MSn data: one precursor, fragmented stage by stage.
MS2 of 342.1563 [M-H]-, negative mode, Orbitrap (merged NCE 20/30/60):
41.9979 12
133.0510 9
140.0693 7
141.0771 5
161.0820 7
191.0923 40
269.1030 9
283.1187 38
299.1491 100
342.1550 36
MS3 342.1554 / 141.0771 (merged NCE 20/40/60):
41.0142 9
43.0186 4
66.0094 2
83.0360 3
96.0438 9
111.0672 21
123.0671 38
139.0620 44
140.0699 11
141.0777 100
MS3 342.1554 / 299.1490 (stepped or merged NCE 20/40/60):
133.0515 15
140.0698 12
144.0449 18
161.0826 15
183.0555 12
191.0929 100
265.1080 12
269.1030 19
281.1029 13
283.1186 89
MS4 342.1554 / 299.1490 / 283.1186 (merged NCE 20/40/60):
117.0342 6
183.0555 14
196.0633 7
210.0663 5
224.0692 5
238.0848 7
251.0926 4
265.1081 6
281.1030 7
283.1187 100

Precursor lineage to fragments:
C17H20N5O3-, minus C12H11NO2 gives C5H9N4O-
C17H20N5O3-, minus CHNO gives C16H19N4O2-, minus CH4 gives C15H15N4O2-
Write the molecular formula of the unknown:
C17H21N5O3
Which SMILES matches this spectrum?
COc1ccc(C2C(C(N)=O)=C(C)Nc3nc(CCCO)nn32)cc1
